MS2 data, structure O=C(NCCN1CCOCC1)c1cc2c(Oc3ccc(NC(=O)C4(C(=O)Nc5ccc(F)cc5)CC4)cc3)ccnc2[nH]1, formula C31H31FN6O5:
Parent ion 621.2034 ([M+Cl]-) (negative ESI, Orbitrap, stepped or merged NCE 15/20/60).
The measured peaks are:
Intense [> 30 %]: 224.082 [C13H10N3O-], 250.062, 292.108, 585.225 [C31H30FN6O5-]
Moderate [5–30 %]: 110.041 [C6H5FN-], 132.033, 134.025 [C7H4NO2-], 175.064, 178.067 [C10H9FNO-], 406.151 [C21H20N5O4-]
Faint [≤ 5 %]: 176.072 [C10H10NO2-], 380.172 [C20H22N5O3-]
